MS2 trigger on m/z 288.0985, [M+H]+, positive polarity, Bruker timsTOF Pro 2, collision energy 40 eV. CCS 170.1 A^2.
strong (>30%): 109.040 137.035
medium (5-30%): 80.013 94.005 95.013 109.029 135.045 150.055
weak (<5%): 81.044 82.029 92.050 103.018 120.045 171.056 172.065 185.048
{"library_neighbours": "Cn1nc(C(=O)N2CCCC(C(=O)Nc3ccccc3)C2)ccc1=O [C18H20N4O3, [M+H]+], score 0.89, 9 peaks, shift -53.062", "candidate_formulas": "C14H13N3O4 (+2.2 ppm), C9H14ClN7O2 (+5.1 ppm), C9H13F4N3O3 (+6.7 ppm), C8H22N3O2PS2 (+7.4 ppm); 35 CHNOPSFCl formulas within 10 ppm", "formula": "C14H13N3O4", "smiles": "COC(=O)c1cccc(NC(=O)c2ccc(=O)n(C)n2)c1"}
